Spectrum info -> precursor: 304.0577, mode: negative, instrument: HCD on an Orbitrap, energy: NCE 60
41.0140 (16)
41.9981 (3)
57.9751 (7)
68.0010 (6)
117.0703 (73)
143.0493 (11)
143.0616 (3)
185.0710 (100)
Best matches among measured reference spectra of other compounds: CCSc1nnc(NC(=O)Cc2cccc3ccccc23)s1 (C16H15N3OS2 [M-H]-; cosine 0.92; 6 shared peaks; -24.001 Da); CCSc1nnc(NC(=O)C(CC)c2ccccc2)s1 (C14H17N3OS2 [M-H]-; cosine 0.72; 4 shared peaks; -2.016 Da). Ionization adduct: [M-H]-. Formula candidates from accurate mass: C14H15N3OS2 (-2.2 ppm), C16H16ClNOS (+2.8 ppm), C22H8FN (+2.9 ppm); 31 CHNOPSFCl formulas within 5 ppm. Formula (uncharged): C14H15N3OS2. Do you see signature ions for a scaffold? 41.9981 = cyanate. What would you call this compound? N-[5-(ethylsulfanyl)-1,3,4-thiadiazol-2-yl]-2-phenylcyclopropanecarboxamide. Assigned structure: CCSc1nnc(NC(=O)C2CC2c2ccccc2)s1.
